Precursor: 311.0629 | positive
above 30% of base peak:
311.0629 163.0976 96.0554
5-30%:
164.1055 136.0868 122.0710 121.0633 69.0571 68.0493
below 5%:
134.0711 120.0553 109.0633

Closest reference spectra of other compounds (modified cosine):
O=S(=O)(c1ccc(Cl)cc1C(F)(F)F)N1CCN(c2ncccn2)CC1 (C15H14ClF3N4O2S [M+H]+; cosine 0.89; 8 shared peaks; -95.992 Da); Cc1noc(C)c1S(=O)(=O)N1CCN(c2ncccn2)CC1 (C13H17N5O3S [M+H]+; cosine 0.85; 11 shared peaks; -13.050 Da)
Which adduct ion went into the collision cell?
[M+H]+
Monoisotopic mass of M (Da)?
310.0558
Candidate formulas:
C12H14N4O2S2 (-0.6 ppm), C11H14Cl2F2N4 (-2.4 ppm), C14H12ClF5 (+2.8 ppm); 43 CHNOPSFCl formulas within 5 ppm
Anyone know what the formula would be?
C12H14N4O2S2
What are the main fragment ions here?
164.1055 C8H12N4+, 163.0976 C8H11N4+, 136.0868 C7H10N3+, 122.0710 C6H8N3+, 121.0633 C6H7N3+, 96.0554 C4H6N3+, 69.0571 C4H7N+, 68.0493 C4H6N+
Connectivity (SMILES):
s1cccc1S(=O)(=O)N1CCN(c2ncccn2)CC1
Instrument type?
Orbitrap ID-X
Collision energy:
NCE 30%
